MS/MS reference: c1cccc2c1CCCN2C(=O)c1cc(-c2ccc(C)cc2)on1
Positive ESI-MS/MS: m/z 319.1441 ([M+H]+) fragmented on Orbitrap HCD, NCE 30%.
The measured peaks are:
	118.0650: I = 4 (C8H8N+)
	119.0490: I = 73
	132.0443: I = 20 (C8H6NO+)
	132.0807: I = 14 (C9H10N+)
	133.0885: I = 8 (C9H11N+)
	160.0756: I = 100 (C10H10NO+)
	227.0816: I = 14 (C13H11N2O2+)
	273.1025: I = 5 (C18H13N2O+)
	301.1339: I = 13 (C20H17N2O+)
	319.1444: I = 8 (C20H19N2O2+)
